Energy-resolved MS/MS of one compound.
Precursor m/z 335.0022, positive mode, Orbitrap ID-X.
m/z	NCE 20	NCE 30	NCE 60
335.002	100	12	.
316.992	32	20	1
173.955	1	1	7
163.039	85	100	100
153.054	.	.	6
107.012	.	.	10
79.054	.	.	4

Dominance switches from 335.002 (C14H12BrN2O3+) to 163.039 (C9H7O3+) across the collision energy range.
- Which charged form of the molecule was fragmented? [M+H]+
- Provide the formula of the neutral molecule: C14H11BrN2O3
- What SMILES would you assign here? O=C(Nc1ccc(Br)cn1)c1ccc2c(c1)OCCO2
